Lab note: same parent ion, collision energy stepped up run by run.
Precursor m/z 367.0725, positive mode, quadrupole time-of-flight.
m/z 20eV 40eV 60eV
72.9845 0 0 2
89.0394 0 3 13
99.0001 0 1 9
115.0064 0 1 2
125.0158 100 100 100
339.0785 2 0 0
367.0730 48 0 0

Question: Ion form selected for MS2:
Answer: [M+H]+
Question: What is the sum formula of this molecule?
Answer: C16H16Cl2N4O2
Question: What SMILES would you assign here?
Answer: O=C(Cn1cc(Cl)cn1)N1CCN(Cc2ccc(Cl)cc2)C(=O)C1
